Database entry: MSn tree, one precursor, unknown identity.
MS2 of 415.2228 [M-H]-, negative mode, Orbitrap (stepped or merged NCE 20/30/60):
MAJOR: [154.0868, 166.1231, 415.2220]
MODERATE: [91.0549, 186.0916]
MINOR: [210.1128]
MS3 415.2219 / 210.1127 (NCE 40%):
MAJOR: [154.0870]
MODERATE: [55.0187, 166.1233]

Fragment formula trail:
C23H31N2O5-, minus C12H15NO2 gives C11H16NO3-
1. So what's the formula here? C23H32N2O5
2. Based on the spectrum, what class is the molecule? Organic acids and derivatives > Carboxylic acids and derivatives > Amino acids, peptides, and analogues
3. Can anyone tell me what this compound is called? Ramipril (Altace)
4. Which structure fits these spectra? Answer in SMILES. CCOC(=O)C(CCc1ccccc1)NC(C)C(=O)N1C(C(=O)O)CC2CCCC21
